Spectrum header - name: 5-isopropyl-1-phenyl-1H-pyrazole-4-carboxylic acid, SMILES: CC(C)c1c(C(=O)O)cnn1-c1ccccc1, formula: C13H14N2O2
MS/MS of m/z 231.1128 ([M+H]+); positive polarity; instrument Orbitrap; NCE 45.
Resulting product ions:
strong (>30%): 118.0651 145.0761 [C9H9N2+] 171.0554 [C10H7N2O+] 189.0660 [C10H9N2O2+]
medium (5-30%): 41.0386 [C3H5+] 43.0542 [C3H7+] 91.0541 94.0649 [C6H8N+] 95.0491 104.0494 128.0496 [C9H6N+] 144.0444 146.0964 171.0917 [C11H11N2+] 215.0817 [C12H11N2O2+] 231.1131 [C13H15N2O2+]
